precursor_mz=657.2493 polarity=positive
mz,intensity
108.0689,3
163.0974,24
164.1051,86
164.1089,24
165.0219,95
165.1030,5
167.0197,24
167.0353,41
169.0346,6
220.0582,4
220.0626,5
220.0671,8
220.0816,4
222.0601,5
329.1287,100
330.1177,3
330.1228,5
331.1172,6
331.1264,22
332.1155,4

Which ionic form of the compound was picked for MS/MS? [2M+H]+. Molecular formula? C16H17ClN6. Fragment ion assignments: 165.0219 C8H6ClN2+, 164.1051 C8H12N4+, 163.0974 C8H11N4+. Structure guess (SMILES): Clc1ccc2nc(CN3CCn4c(nnc4C4CC4)C3)cn2c1. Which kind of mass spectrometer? Bruker timsTOF Pro 2. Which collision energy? 60 eV. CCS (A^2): 245.4.
